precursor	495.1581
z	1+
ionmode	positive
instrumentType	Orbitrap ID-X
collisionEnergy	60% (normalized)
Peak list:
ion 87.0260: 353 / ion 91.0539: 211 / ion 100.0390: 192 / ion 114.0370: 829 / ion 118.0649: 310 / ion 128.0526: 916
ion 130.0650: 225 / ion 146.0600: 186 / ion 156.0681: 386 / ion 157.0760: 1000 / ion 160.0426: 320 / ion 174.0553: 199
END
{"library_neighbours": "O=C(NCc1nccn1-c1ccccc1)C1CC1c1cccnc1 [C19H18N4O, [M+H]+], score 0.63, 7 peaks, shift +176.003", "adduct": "[M+H]+", "candidate_formulas": "C26H26N2O6S (-0.7 ppm), C19H29ClFN4O6P (+2.2 ppm), C19H23FN8O5S (+2.4 ppm), C17H26ClF2N8O3P (-2.8 ppm), C22H25F2N4O5P (-4.5 ppm); 211 CHNOPSFCl formulas within 5 ppm", "formula": "C26H26N2O6S", "fragments": "160.0426 C6H10NO2S+; 157.0760 C10H9N2+; 130.0650 C9H8N+; 128.0526 C6H10NS+; 118.0649 C8H8N+; 114.0370 C5H8NS+; 91.0539 C7H7+; 87.0260 C4H7S+", "class": "Organic acids and derivatives > Carboxylic acids and derivatives > Amino acids, peptides, and analogues", "groups": "carboxylic acid, ester, amide, lactam, thioether, benzene ring", "name": "Carindacillin", "smiles": "CC1(C)SC2C(NC(=O)C(C(=O)Oc3ccc4c(c3)CCC4)c3ccccc3)C(=O)N2C1C(=O)O"}
